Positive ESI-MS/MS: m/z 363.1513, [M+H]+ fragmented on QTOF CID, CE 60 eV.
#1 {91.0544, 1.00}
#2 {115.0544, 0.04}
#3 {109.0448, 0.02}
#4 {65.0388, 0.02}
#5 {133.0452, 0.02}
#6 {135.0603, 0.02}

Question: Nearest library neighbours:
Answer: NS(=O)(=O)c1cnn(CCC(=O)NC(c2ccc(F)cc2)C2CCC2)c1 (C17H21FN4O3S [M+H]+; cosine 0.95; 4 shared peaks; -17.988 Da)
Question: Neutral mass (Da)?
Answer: 362.1431
Question: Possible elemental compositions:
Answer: C23H23O2P (+1.3 ppm), C14H21ClF2N6O (+1.9 ppm), C22H19FN2O2 (+2.7 ppm), C16H27ClF4S (-4.9 ppm); 92 CHNOPSFCl formulas within 10 ppm
Question: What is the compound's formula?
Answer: C22H19FN2O2
Question: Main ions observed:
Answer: 115.0544 C9H7+; 91.0544 C7H7+
Question: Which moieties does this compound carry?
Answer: amide, benzene ring, pyridine, aryl fluoride
Question: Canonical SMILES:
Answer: O=C(NC1CC1c1cccc(F)c1)c1cccn(Cc2ccccc2)c1=O
Question: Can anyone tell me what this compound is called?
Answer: 1-benzyl-N-[2-(3-fluorophenyl)cyclopropyl]-2-oxo-1,2-dihydropyridine-3-carboxamide
